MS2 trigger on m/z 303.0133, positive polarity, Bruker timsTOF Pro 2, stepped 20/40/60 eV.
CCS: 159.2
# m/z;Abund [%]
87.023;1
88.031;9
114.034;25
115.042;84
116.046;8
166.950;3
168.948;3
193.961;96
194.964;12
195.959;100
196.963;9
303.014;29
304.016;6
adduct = [M+H]+
neutral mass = 302.0055
precursor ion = C14H12BrN2O+
fragments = 193.961 C8H5BrN+, 115.042 C8H5N+, 114.034 C8H4N+
formula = C14H11BrN2O
rdbe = 10
groups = nitrile; benzene ring; pyridine; aryl bromide
smiles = Cc1cccn(Cc2ccc(C#N)cc2Br)c1=O
